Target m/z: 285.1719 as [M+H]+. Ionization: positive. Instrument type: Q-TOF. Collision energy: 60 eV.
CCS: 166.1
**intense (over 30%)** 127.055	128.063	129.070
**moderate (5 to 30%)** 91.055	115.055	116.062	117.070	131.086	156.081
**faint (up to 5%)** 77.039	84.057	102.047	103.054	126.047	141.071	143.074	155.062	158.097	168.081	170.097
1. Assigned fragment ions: 129.070 C10H9+, 128.063 C10H8+, 127.055 C10H7+
2. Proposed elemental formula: C16H20N4O
3. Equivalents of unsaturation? 9
4. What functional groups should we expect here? tertiary amine, benzene ring, morpholine
5. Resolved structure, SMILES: Cn1cnnc1CN1CCOC2(CCc3ccccc32)C1
